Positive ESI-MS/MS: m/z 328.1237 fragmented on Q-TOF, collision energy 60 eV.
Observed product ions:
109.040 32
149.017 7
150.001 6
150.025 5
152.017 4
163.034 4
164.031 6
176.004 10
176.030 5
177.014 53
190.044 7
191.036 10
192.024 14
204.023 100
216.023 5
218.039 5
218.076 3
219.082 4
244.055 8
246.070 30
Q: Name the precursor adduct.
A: [M+H]+
Q: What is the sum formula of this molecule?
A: C16H17N5OS
Q: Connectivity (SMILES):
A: Cn1nccc1C(=O)Nc1ccc2nc(N3CCCC3)sc2c1
Q: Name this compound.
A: 1-methyl-N-[2-(pyrrolidin-1-yl)-1,3-benzothiazol-6-yl]-1H-pyrazole-5-carboxamide
